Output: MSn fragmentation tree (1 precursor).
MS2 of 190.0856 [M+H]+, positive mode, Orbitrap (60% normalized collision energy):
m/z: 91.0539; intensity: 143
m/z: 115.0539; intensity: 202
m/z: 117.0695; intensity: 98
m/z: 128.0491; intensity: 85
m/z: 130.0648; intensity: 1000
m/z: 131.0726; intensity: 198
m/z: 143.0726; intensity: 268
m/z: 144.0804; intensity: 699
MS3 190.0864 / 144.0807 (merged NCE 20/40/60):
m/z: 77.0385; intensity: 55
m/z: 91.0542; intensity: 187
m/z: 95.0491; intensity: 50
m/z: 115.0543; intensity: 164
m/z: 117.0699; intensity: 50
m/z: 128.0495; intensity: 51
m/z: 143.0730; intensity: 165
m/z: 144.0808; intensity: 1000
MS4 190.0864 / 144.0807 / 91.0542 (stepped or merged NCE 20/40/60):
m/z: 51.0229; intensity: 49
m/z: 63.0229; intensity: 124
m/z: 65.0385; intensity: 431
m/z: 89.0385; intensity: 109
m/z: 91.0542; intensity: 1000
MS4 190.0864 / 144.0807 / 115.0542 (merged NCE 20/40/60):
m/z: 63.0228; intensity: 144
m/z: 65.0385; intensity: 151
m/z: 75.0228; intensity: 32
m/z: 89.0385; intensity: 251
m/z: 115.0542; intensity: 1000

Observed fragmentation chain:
C11H12NO2+, minus CH2O2 gives C10H10N+, minus C3H3N gives C7H7+
C11H12NO2+, minus CH2O2 gives C10H10N+, minus CH3N gives C9H7+
Formula: C11H11NO2
Smiles: Cc1cc2ccccc2n1CC(=O)O
